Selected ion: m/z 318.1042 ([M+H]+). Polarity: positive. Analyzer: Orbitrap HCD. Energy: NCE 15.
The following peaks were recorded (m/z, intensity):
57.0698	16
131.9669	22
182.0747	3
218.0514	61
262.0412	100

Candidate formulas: C21H16ClN (-0.6 ppm), C10H15N5O7 (-0.7 ppm), C13H20ClN3O2S (+1.4 ppm), C11H22ClFNO4P (+3.2 ppm), C11H16FN5O3S (+3.6 ppm); 30 CHNOPSFCl formulas within 5 ppm
Which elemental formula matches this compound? C13H20ClN3O2S
Interpreted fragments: 262.0412 C9H13ClN3O2S+, 218.0514 C8H13ClN3S+, 131.9669 C4H3ClNS+
Detected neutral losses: C4H8 (butene) to 262.0412; C5H8O2 (a Boc group, as isobutene + CO2) to 218.0514
Characteristic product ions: 57.0698 = butyl cation
Q: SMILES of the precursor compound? CC(C)(C)OC(=O)N1CCN(Cc2cnc(Cl)s2)CC1
